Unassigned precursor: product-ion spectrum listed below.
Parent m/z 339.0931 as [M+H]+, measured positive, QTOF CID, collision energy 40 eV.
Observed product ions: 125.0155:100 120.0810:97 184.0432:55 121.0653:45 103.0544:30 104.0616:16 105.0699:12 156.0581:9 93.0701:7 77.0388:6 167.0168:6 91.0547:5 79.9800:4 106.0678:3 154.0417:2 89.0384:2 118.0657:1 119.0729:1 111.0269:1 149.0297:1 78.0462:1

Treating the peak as [M+H]+ leaves a neutral of 339.0931 - 1.0073 = 338.0858 Da.
Entry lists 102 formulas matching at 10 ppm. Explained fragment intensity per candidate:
C16H19ClN2O2S +0.7 ppm, 99%
C15H19N2O3PS +1.3 ppm, 99%
C14H15FN4O3S +2.8 ppm, 99%
Fragment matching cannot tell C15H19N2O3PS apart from C16H19ClN2O2S; the correct formula is C16H19ClN2O2S (+0.7 ppm, RDBE 8).
Sub-formulas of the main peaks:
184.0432 C8H10NO2S+, loss of C8H10ClN
156.0581 C8H11ClN+, loss of C8H9NO2S
125.0155 C7H6Cl+, loss of C9H14N2O2S; chlorobenzyl
120.0810 C8H10N+, loss of C8H10ClNO2S
105.0699 C8H9+, loss of C8H11ClN2O2S
104.0616 C8H8+, loss of C8H12ClN2O2S
103.0544 C8H7+, loss of C8H13ClN2O2S
Output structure CC(c1ccc(S(N)(=O)=O)cc1)N(C)Cc1cccc(Cl)c1, formula C16H19ClN2O2S.
A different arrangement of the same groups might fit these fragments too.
